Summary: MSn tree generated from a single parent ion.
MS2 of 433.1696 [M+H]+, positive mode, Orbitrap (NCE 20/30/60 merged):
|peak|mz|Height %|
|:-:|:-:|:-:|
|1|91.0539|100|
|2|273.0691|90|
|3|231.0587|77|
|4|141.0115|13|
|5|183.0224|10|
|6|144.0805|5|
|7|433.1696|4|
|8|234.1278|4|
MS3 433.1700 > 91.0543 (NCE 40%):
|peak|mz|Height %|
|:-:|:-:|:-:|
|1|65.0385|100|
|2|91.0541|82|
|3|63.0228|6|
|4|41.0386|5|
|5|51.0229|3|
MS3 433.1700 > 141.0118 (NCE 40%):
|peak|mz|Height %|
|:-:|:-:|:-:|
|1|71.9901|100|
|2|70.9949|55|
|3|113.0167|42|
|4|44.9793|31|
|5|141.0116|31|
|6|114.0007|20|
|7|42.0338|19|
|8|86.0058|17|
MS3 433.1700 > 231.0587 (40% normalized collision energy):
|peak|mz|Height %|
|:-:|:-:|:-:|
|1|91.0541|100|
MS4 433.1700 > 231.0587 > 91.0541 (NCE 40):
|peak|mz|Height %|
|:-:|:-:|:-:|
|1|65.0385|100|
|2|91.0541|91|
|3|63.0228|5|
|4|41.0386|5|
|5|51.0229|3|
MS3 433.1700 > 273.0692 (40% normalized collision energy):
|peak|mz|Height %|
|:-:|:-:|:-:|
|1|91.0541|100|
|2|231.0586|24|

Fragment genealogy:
C24H25N4O2S+ -(C17H18N4O2S)-> C7H7+
C24H25N4O2S+ -(C19H20N2O)-> C5H5N2OS+
C24H25N4O2S+ -(C12H14N2O)-> C12H11N2OS+ -(C5H4N2OS)-> C7H7+
C24H25N4O2S+ -(C10H12N2)-> C14H13N2O2S+
formula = C24H24N4O2S
smiles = CC(=O)N(Cc1ccccc1)c1nc(C)c(C(=O)NCCc2c[nH]c3ccccc23)s1
